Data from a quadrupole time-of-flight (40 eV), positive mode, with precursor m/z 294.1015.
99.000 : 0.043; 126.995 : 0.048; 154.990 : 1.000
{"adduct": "[M+H]+", "formula": "C14H16ClN3O2", "precursor_ion": "C14H17ClN3O2+", "fragments": "154.990 C7H4ClO2+; 126.995 C6H4ClO+; 99.000 C5H4Cl+", "groups": "amide; benzene ring; imidazole; aryl chloride", "smiles": "CC(C)Oc1ccc(C(=O)NCc2ncc[nH]2)c(Cl)c1"}
